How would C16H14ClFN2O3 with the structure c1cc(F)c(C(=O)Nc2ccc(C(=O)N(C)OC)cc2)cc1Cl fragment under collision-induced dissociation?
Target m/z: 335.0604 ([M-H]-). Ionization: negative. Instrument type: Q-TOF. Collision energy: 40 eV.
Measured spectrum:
117.023; 4 | 118.031; 2 | 128.991; 100 [C6H3ClF-] | 173.036; 47 [C9H5N2O2-] | 247.021; 73 | 248.031; 2 [C13H8ClFNO-] | 303.033; 5 [C15H9ClFN2O2-]
